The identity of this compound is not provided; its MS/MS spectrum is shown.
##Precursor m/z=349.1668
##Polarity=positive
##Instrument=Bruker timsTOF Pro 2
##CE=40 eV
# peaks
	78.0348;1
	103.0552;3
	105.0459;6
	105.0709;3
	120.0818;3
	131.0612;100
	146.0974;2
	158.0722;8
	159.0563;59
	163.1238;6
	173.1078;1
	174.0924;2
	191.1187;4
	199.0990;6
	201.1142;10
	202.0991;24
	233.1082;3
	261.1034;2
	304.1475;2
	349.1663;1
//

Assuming [M+H]+, subtracting the adduct gives 349.1668 - 1.0073 = 348.1595 Da for the neutral.
Taking C20H20N4O2 from the 60 candidates at 10 ppm (+2.6 ppm error, RDBE 13).
Annotated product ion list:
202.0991 C11H12N3O+, loss of C9H9NO
201.1142 C11H13N4+, loss of C9H8O2
199.0990 C11H11N4+, loss of C9H10O2
163.1238 C10H15N2+, loss of C10H6N2O2
159.0563 C9H7N2O+, loss of C11H14N2O
158.0722 C9H8N3+, loss of C11H13NO2
131.0612 C8H7N2+, loss of C12H14N2O2
Possible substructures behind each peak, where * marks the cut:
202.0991 *CCN(*)C(=O)Cc1cn2ccccc2n1
159.0563 *C(=O)Cc1cn2ccccc2n1
131.0612 *Cc1cn2ccccc2n1
Output: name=4-(2-{imidazo[1,2-a]pyridin-2-yl}acetyl)-3-(2-methylphenyl)piperazin-2-one; formula=C20H20N4O2; smiles=Cc1ccccc1C1C(=O)NCCN1C(=O)Cc1cn2ccccc2n1
